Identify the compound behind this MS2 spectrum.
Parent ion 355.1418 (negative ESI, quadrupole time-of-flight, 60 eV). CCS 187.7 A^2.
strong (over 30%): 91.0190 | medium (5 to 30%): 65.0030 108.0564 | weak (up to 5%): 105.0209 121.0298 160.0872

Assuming [M-H]-, what neutral mass results? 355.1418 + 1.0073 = 356.1491 Da.
Mass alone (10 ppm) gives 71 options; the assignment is C18H20N4O4, error +1.7 ppm, RDBE 11.
Can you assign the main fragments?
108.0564 C5H6N3-, loss of C13H13NO4
91.0190 C6H3O-, loss of C12H16N4O3
65.0030 C4HO-, loss of C14H18N4O3
Suggested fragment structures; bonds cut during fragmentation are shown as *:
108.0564 *Nc1ccnc(C)n1
Name: N-[(3S,4S)-3-[(2-methylpyrimidin-4-yl)amino]oxan-4-yl]-1,3-dioxaindane-4-carboxamide; Formula: C18H20N4O4; SMILES: Cc1nccc(NC2COCCC2NC(=O)c2cccc3c2OCO3)n1
